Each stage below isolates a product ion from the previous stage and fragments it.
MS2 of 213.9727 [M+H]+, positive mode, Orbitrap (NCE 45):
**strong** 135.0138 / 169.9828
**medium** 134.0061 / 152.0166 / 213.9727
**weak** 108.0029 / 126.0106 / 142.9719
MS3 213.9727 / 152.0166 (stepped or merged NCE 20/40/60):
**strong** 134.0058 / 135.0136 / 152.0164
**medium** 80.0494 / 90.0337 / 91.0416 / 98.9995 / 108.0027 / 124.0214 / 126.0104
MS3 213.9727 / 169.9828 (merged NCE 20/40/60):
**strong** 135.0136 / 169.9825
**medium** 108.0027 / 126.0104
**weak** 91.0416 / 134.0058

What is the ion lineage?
C8H5ClNO2S+, minus CO2 gives C7H5ClNS+
1. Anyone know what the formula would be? C8H4ClNO2S
2. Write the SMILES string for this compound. s1c(C(=O)O)c(Cl)c2cccnc12
